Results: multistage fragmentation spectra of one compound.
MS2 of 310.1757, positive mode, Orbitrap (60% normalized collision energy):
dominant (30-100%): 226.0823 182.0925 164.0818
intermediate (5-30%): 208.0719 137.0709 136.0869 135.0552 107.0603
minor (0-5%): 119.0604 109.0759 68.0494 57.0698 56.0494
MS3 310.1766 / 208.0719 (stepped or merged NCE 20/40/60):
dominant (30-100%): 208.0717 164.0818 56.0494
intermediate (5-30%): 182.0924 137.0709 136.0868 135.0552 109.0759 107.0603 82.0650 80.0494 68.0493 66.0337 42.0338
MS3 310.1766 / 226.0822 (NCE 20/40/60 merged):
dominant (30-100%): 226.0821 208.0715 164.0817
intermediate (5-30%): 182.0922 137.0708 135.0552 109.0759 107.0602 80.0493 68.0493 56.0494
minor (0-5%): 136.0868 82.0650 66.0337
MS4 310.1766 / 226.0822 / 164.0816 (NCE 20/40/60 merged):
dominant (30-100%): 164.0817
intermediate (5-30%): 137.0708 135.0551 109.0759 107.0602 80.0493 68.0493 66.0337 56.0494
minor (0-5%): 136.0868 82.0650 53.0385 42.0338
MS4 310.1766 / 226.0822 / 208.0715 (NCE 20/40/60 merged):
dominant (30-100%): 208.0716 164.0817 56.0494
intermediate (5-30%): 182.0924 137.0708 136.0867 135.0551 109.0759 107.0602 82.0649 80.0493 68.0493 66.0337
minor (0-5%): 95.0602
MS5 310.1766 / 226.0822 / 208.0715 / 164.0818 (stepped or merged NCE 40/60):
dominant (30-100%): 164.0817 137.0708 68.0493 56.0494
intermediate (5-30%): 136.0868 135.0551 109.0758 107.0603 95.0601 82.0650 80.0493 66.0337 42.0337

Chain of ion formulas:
C15H24N3O4+, minus C6H14O gives C9H10N3O3+
C15H24N3O4+, minus C6H12 gives C9H12N3O4+, minus CH2O3 gives C8H10N3O+
C15H24N3O4+, minus C6H12 gives C9H12N3O4+, minus H2O gives C9H10N3O3+, minus CO2 gives C8H10N3O+
Adduct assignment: [M+H]+
So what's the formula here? C15H23N3O4
Best-matching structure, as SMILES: CCOC(=O)c1nn(C)c2c1CN(C(=O)OC(C)(C)C)CC2
